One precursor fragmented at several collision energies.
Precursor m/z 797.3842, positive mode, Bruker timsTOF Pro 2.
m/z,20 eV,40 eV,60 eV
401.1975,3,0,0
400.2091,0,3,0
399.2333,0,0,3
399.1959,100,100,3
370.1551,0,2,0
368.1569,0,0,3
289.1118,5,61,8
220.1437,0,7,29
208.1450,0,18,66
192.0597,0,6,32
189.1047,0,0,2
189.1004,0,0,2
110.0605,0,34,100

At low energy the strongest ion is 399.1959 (C20H27N6OS+), but at high energy 110.0605 (C6H8NO+) outgrows it.
1. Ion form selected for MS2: [2M+H]+
2. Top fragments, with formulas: 399.1959 C20H27N6OS+; 289.1118 C14H17N4OS+; 220.1437 C12H18N3O+; 208.1450 C11H18N3O+; 192.0597 C9H10N3S+; 110.0605 C6H8NO+
3. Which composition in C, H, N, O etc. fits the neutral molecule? C20H26N6OS
4. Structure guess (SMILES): CCc1cc2c(NCC3CC(=O)N(C)C3c3c(C)nn(C)c3C)ncnc2s1
